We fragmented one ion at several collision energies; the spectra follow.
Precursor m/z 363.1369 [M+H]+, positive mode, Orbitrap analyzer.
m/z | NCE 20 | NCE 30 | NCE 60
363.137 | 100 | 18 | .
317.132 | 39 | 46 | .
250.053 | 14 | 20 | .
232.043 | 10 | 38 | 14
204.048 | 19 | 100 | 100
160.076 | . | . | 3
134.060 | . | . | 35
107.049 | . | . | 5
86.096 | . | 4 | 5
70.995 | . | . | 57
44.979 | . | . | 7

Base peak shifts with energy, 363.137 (C18H23N2O4S+) first, then 204.048 (C11H10NOS+) at the top of the ramp.
fragments: 317.132 C17H21N2O2S+; 232.043 C12H10NO2S+; 204.048 C11H10NOS+; 134.060 C8H8NO+
formula: C18H22N2O4S
smiles: COc1ccccc1-c1nc(CC(=O)NC(CC(C)C)C(=O)O)cs1
